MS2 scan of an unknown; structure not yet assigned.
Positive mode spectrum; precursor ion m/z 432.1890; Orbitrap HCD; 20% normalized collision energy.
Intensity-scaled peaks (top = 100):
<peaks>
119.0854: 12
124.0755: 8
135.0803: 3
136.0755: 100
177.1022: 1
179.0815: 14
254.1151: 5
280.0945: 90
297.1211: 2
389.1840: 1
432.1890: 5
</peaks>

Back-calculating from [M+H]+, 432.1890 - 1.0073 yields a neutral mass of 431.1817 Da.
Accurate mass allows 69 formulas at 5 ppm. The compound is C23H24F3N3O2 (-0.8 ppm, 12 rings plus double bonds).
Identify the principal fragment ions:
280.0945 C15H13F3NO+, loss of C8H12N2O
254.1151 C14H15F3N+, loss of C9H10N2O2
179.0815 C9H11N2O2+, loss of C14H14F3N
136.0755 C8H10NO+, loss of C15H15F3N2O
124.0755 C7H10NO+, loss of C16H15F3N2O
Which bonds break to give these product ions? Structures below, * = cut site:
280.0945 *C(=O)c1c(C)cn(Cc2ccc(C(F)(F)F)cc2)c1C
254.1151 *c1c(C)cn(Cc2ccc(C(F)(F)F)cc2)c1C
179.0815 *C(=O)NCc1c(C)cc(C)[nH]c1=O
136.0755 *Cc1c(C)cc(C)[nH]c1=O
Spectrum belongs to DM-01 (C23H24F3N3O2); structure given as Cc1cc(C)c(CNC(=O)c2c(C)cn(Cc3ccc(C(F)(F)F)cc3)c2C)c(=O)[nH]1.
